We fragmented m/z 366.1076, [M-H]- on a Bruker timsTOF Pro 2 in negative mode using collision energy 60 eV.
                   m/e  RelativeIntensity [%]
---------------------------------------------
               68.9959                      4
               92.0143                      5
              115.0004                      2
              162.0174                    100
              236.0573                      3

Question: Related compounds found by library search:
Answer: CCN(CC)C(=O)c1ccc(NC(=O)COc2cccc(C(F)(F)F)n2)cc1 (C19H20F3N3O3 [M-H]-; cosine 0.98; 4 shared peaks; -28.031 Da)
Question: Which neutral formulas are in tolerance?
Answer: C17H16F3N3O3 (+1.4 ppm), C12H17ClF3N7O (+3.7 ppm), C10H21F4N5OS2 (+6.8 ppm); 107 CHNOPSFCl formulas within 10 ppm
Question: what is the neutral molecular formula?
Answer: C17H16F3N3O3
Question: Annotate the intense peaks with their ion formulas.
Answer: 162.0174 C6H3F3NO-, 92.0143 C5H2NO-, 68.9959 CF3-
Question: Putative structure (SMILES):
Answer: CN(C)C(=O)c1ccc(NC(=O)COc2cccc(C(F)(F)F)n2)cc1
